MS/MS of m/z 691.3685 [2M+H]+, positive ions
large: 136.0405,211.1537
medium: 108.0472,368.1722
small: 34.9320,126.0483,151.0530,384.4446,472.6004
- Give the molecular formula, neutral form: C17H23N5O3
- Which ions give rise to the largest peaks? 211.1537 C10H19N4O+, 136.0405 C7H6NO2+
- Title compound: 1-{2-[2-(3-tert-butyl-1H-1,2,4-triazol-5-yl)morpholin-4-yl]-2-oxoethyl}-1,2-dihydropyridin-2-one
- Putative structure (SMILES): CC(C)(C)c1n[nH]c(C2CN(C(=O)Cn3ccccc3=O)CCO2)n1
- MS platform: Bruker timsTOF Pro 2
- Energy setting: 60 eV
- Collision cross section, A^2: 238.8
